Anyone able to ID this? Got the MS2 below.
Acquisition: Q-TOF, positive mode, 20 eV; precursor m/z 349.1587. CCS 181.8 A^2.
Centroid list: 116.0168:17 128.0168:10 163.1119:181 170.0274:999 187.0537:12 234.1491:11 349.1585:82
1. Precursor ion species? [M+H]+
2. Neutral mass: 348.1508
3. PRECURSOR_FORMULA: C18H25N2O3S+
4. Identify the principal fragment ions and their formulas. 170.0274 C7H8NO2S+; 163.1119 C11H15O+
5. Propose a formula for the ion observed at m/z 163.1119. C11H15O+
6. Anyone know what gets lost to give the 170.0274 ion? C11H17NO
7. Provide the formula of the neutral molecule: C18H24N2O3S
8. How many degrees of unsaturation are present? 8
9. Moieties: amide; furan; thiazole
10. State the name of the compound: 4-methyl-3-{3-[2-(5-methylfuran-2-yl)azepan-1-yl]-3-oxopropyl}-2,3-dihydro-1,3-thiazol-2-one
11. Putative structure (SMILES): Cc1ccc(C2CCCCCN2C(=O)CCn2c(C)csc2=O)o1
